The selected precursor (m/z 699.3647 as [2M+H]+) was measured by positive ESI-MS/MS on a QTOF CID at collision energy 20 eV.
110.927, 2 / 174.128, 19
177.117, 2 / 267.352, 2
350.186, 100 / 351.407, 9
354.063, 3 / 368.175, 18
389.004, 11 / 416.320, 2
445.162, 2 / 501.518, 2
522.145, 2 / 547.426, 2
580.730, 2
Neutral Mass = 349.1790
Formula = C21H23N3O2
Groups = methoxy, aniline nitrogen, benzene ring
Smiles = COc1ccc(-c2nnc(C(C)Nc3cccc4c3CCCC4)o2)cc1
